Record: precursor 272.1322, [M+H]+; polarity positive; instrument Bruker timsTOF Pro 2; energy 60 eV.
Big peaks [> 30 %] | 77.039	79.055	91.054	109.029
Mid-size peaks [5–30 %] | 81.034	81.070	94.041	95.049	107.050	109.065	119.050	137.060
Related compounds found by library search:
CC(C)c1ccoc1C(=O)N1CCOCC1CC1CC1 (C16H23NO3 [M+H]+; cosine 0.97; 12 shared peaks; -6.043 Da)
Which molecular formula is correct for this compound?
C13H21NO3S
Which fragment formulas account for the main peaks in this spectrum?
109.065 C7H9O+; 91.054 C7H7+; 81.070 C6H9+; 79.055 C6H7+; 77.039 C6H5+
Annotated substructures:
amide, alcohol, thioether, furan
Compound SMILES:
CSCCC(CO)NC(=O)c1occc1C(C)C
